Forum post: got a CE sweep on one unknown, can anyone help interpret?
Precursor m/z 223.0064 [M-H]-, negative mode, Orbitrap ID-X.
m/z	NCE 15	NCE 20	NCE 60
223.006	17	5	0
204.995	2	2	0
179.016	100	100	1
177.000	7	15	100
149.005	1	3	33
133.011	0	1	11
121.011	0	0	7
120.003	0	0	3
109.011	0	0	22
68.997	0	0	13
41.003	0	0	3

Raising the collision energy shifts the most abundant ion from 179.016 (C9H7O2S-) to 177.000 (C9H5O2S-).
{"fragments": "179.016 C9H7O2S-; 177.000 C9H5O2S-; 149.005 C8H5OS-; 133.011 C8H5S-", "formula": "C10H8O4S", "smiles": "O=C(O)C(O)c1ccc(O)c2ccsc12", "name": "2-Hydroxy-2-(4-hydroxybenzo[b]thiophen-7-yl)acetic acid"}
